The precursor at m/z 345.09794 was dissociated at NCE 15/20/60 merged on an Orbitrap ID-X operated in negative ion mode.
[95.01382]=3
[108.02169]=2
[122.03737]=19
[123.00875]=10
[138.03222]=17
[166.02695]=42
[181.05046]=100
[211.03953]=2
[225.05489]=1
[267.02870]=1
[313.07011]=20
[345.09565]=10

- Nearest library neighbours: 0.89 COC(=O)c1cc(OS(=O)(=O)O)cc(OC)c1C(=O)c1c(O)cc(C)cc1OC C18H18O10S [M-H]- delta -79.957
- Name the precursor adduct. [M-H]-
- What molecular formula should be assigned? C18H18O7
- Major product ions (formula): 313.07011 C17H13O6-, 181.05046 C9H9O4-, 166.02695 C8H6O4-, 138.03222 C7H6O3-, 122.03737 C7H6O2-
- Which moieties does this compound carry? ester; ketone; phenol; methoxy; benzene ring
- Resolved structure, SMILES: COC(=O)c1cc(O)cc(OC)c1C(=O)c1c(O)cc(C)cc1OC
- Compound: Monomethylsulochrin
